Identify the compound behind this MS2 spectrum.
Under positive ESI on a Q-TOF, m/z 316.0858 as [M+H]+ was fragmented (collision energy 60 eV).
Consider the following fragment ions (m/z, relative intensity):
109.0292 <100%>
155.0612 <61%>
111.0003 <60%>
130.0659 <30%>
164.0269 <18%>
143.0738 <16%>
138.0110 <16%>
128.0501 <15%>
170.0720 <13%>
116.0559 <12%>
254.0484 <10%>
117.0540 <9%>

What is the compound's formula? C16H14ClN3O2. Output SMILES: Cc1cn(-c2ccc(Cl)cc2)nc1NC(=O)c1occc1C. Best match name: N-[1-(4-chlorophenyl)-4-methyl-1H-pyrazol-3-yl]-3-methylfuran-2-carboxamide.
